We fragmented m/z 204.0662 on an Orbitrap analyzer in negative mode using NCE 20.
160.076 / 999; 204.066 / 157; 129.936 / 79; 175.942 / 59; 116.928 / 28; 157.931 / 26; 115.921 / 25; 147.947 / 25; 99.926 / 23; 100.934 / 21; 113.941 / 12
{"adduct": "[M-H]-", "formula": "C11H11NO3", "fragments": "160.076 C10H10NO-", "smiles": "O=C(O)c1ccc(C(=O)NC2CC2)cc1"}
